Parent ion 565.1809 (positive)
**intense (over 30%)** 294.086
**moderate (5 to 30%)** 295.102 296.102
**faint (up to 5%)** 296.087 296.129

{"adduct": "[2M+Na]+", "formula": "C14H13N3O3", "precursor_ion": "C28H26N6NaO6+", "fragments": "294.086 C14H13N3NaO3+", "instrument": "Bruker timsTOF Pro 2", "collision_energy": "40 eV"}
